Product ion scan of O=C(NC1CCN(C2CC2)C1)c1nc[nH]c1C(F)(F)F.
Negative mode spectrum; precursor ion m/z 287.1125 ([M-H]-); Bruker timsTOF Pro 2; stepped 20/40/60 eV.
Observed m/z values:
111.000 3
135.018 10
138.011 73
172.053 2
192.058 3
219.068 2
239.074 14
247.099 7
259.081 18
267.106 39
287.112 100
